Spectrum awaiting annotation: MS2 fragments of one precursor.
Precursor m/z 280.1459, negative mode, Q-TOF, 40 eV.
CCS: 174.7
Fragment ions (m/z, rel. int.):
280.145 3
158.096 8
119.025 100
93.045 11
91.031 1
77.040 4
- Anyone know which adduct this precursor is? [M-H]-
- Best-fit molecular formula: C17H19N3O
- Identity: 4-phenyl-N-(pyridin-3-yl)piperidine-1-carboxamide
- SMILES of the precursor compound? c1ccc(NC(=O)N2CCC(c3ccccc3)CC2)cn1
